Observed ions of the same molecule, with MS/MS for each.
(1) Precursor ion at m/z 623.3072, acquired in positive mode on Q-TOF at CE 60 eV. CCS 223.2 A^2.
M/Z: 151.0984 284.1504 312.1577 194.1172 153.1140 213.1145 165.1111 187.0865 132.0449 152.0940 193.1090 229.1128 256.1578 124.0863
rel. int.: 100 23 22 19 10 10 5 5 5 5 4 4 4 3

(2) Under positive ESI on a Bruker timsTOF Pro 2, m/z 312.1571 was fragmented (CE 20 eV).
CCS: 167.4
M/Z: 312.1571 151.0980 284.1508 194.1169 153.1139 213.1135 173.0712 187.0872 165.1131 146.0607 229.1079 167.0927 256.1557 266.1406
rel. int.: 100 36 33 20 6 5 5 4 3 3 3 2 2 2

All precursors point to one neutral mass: 311.1500 from 623.3072 as [2M+H]+; 311.1498 from 312.1571 as [M+H]+.
formula: C15H17N7O
fragments: from the [M+H]+ precursor, 153.1139 C7H13N4+, 151.0980 C7H11N4+
smiles: CCc1nnc2n1CCN(C(=O)Cn1nnc3ccccc31)C2
